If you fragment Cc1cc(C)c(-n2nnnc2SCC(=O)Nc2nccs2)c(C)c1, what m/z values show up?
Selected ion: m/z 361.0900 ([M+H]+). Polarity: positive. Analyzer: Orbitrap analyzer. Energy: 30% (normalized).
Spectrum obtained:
tall [>30%] at m/z 144.9883 [C4H5N2S2+] / 172.9832 [C5H5N2OS2+].
medium [5-30%] at m/z 117.9780 / 191.0633 / 205.0789.
